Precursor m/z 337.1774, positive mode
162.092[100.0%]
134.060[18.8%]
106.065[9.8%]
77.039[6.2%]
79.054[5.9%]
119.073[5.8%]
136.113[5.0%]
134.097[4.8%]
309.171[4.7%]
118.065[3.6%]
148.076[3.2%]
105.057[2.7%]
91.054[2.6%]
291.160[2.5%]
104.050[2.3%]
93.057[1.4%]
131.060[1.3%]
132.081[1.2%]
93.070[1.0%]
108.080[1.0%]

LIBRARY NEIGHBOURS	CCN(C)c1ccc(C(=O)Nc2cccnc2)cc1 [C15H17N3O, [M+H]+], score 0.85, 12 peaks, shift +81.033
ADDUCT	[M+H]+
FORMULA	C18H20N6O
DIAGNOSTIC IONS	77.039 = phenyl
RDBE	12
SMILES	c1nnnn1-c1ccc(C)c(NC(=O)c2ccc(N(C)CC)cc2)c1
NAME	4-[ethyl(methyl)amino]-N-[2-methyl-5-(1H-1,2,3,4-tetrazol-1-yl)phenyl]benzamide
INSTRUMENT	Bruker timsTOF Pro 2
COLLISION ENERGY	20/40/60 eV combined
CCS	179.1
